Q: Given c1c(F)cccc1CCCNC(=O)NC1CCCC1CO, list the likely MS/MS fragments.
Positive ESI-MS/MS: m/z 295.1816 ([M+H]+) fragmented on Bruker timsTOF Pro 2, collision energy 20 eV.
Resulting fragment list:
{"peakList": [[81.071,9,"C6H9+"],[98.097,3,"C6H12N+"],[116.108,100,"C6H14NO+"],[154.103,26,"C9H13FN+"],[197.109,4,"C10H14FN2O+"],[277.172,8,"C16H22FN2O+"],[295.182,21,"C16H24FN2O2+"]]}
